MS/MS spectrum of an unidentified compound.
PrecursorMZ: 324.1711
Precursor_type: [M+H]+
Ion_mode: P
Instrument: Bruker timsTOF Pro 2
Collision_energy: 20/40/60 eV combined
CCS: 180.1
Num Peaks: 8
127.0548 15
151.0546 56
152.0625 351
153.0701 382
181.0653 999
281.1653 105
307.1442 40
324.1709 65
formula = C19H21N3O2
smiles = NC(=O)N1CCCN(C(=O)c2ccc(-c3ccccc3)cc2)CC1
name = 4-{[1,1'-biphenyl]-4-carbonyl}-1,4-diazepane-1-carboxamide
